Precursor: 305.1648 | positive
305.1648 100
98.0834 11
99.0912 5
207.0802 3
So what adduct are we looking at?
[M+H]+
Based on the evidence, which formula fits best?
C20H20N2O
If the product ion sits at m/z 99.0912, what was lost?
C15H10O
Structure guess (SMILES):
c1(N2CCN(C)CC2)cc2ccccc2c(=O)c2ccccc12
Which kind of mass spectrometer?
Orbitrap ID-X
Energy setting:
NCE 20
